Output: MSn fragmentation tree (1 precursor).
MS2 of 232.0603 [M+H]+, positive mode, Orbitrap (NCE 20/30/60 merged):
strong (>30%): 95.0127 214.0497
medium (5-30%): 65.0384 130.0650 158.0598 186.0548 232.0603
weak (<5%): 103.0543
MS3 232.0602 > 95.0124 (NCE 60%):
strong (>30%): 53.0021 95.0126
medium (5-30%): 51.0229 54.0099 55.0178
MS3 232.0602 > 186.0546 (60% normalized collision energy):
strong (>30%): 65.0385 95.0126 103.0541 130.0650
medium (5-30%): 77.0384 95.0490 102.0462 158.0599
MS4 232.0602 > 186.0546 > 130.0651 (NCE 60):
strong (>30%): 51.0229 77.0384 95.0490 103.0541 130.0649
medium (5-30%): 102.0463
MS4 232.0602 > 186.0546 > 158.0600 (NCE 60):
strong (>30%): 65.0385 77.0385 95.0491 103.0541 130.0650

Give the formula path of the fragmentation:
C12H10NO4+ -(C7H7NO2)-> C5H3O2+
C12H10NO4+ -(CH2O2)-> C11H8NO2+ -(C2O2)-> C9H8N+
C12H10NO4+ -(CH2O2)-> C11H8NO2+ -(CO)-> C10H8NO+
Formula	C12H9NO4
Name	3-(furan-2-amido)benzoic acid
Smiles	C(=O)(Nc1cccc(C(=O)O)c1)c1ccco1
